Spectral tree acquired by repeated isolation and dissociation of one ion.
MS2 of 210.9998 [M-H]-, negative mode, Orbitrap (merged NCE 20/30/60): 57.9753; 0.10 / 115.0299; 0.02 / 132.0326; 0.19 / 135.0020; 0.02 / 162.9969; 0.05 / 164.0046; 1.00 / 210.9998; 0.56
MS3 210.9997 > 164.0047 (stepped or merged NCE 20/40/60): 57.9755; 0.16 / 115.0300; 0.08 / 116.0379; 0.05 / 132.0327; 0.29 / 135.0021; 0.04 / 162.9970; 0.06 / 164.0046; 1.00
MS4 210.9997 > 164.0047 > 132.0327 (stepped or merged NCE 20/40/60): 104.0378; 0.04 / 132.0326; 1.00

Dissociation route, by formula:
C8H7N2OS2- -(CH3S)-> C7H4N2OS- -(S)-> C7H4N2O-
Give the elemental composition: C8H8N2OS2
Proposed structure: CSC1=N[S+]([O-])c2ccccc2N1
